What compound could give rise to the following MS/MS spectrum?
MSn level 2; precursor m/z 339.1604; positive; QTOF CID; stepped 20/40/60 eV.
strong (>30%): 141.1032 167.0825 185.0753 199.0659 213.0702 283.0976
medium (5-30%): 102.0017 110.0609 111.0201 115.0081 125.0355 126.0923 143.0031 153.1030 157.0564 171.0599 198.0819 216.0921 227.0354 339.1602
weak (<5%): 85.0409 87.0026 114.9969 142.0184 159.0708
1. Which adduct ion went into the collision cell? [M+H]+
2. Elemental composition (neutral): C14H22N6O2S
3. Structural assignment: CC(C)Cn1nnnc1SCC(=O)Nc1cc(C(C)(C)C)no1
4. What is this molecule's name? N-(3-tert-butyl-1,2-oxazol-5-yl)-2-{[1-(2-methylpropyl)-1H-1,2,3,4-tetrazol-5-yl]sulfanyl}acetamide
